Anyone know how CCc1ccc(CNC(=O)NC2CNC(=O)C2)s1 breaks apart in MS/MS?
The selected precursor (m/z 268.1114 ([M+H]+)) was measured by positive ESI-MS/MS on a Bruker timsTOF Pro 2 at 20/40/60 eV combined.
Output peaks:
81.068 14
84.044 21 C4H6NO+
91.055 26
92.061 19
97.009 26
110.018 15 C6H6S+
120.038 3
125.043 100 C7H9S+
127.052 52 C5H7N2O2+
156.081 26
CCS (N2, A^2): 163.1
